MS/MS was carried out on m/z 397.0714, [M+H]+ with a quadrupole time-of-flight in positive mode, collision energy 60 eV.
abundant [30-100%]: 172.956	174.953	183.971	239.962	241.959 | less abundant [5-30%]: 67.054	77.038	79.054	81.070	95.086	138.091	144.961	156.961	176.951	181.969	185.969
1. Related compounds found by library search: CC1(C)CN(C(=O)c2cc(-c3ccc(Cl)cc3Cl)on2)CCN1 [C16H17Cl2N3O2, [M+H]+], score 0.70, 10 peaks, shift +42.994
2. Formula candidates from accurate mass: C18H18Cl2N2O4 (-0.6 ppm), C15H19Cl2FN2O5 (-3.5 ppm), C13H18ClFN4O5S (-7.4 ppm); 226 CHNOPSFCl formulas within 10 ppm
3. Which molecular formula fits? C18H18Cl2N2O4
4. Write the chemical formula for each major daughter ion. 239.962 C10H4Cl2NO2+, 183.971 C8H4Cl2N+, 144.961 C6H3Cl2+, 95.086 C7H11+, 81.070 C6H9+, 79.054 C6H7+, 77.038 C6H5+, 67.054 C5H7+
5. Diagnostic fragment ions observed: 77.038 = phenyl
6. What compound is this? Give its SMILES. O=C(O)CCC1CCN(C(=O)c2cc(-c3c(Cl)cccc3Cl)on2)CC1
